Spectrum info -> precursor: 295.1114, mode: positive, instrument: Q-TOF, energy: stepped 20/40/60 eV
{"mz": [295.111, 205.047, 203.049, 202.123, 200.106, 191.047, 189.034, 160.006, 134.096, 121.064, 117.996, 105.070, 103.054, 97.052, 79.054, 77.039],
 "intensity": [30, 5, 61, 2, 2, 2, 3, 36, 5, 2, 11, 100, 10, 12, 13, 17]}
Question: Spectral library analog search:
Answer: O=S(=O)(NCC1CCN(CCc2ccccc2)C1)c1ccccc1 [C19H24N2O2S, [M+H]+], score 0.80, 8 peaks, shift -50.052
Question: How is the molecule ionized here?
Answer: [M+H]+
Question: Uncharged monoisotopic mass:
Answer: 294.1038
Question: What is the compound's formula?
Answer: C14H18N2O3S
Question: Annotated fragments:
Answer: 203.049 C7H11N2O3S+; 160.006 C5H6NO3S+; 117.996 C3H4NO2S+; 105.070 C8H9+; 103.054 C8H7+; 97.052 C5H7NO+; 79.054 C6H7+; 77.039 C6H5+
Question: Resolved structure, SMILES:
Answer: n1oc(C)c(S(=O)(=O)N(C)Cc2ccccc2C)c1C
Question: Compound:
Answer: N,3,5-trimethyl-N-[(2-methylphenyl)methyl]-1,2-oxazole-4-sulfonamide
